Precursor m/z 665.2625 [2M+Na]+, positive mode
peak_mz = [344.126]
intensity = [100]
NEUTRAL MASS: 321.1365
FORMULA: C20H19NO3
FRAGMENTS: 344.126 C20H19NNaO3+
INSTRUMENT: Bruker timsTOF Pro 2
COLLISION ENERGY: 40 eV
CCS: 238.3
